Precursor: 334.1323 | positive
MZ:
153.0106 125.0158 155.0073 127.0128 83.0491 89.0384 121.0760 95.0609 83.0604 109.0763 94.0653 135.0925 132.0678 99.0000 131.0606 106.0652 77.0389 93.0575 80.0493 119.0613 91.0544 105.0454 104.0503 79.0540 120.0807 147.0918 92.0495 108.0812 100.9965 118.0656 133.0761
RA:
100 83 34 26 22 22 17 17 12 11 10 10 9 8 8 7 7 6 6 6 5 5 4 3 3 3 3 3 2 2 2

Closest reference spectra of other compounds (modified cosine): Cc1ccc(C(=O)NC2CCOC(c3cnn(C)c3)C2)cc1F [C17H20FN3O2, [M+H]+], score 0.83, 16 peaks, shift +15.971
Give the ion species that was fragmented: [M+H]+
Top-ranked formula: C17H20ClN3O2
Precursor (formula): C17H21ClN3O2+
Write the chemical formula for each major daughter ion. 153.0106 C8H6ClO+; 125.0158 C7H6Cl+; 83.0491 C5H7O+
Assign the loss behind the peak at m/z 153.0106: C9H15N3O
Groups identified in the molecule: amide; benzene ring; pyrazole; aryl chloride
Top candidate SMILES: Cc1ccc(C(=O)NC2CCOC(c3ccnn3C)C2)c(Cl)c1
Instrument: Bruker timsTOF Pro 2
Which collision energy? 60 eV
Collision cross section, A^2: 186.6
